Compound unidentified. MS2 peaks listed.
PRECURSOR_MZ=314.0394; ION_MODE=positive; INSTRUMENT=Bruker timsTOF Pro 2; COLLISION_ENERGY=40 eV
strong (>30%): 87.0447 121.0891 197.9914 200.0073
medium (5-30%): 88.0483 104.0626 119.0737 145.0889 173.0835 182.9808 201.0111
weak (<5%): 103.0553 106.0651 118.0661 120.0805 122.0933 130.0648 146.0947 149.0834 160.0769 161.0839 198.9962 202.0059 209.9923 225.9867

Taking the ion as [M+H]+, the neutral mass is 314.0394 - 1.0073 = 313.0321 Da.
Elemental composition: C13H16BrNO3, +2.5 ppm, RDBE 6.
Taking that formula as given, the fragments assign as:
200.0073 C8H11BrN+, loss of C5H6O3
197.9914 C8H9BrN+, loss of C5H8O3
182.9808 C8H8Br+, loss of C5H9NO3
121.0891 C8H11N+, loss of C5H6BrO3
119.0737 C8H9N+, loss of C5H8BrO3
104.0626 C8H8+, loss of C5H9BrNO3
87.0447 C4H7O2+, loss of C9H10BrNO
Fragment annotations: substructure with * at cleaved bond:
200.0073 *Nc1cc(C)c(Br)c(C)c1
197.9914 *Nc1cc(C)c(Br)c(C)c1
182.9808 *c1cc(C)c(Br)c(C)c1
121.0891 *Nc1cc(C)c(*)c(C)c1
Which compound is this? N-(4-bromo-3,5-dimethylphenyl)-1,4-dioxane-2-carboxamide, C13H16BrNO3, SMILES Cc1cc(NC(=O)C2COCCO2)cc(C)c1Br.
